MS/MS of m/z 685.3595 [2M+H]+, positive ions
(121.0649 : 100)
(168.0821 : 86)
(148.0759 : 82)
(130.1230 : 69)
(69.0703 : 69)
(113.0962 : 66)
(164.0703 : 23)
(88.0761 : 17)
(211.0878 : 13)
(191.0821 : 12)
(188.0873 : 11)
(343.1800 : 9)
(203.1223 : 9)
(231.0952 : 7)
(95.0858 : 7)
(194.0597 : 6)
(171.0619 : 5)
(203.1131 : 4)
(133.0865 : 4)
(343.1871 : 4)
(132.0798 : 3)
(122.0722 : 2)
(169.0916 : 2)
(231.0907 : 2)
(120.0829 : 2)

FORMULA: C17H24F2N2O3
SMILES: c1cccc(OC(F)F)c1CCNC(=O)NC1CC(C)OC(C)C1
INSTRUMENT: Bruker timsTOF Pro 2
COLLISION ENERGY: 60 eV
CCS: 261.3
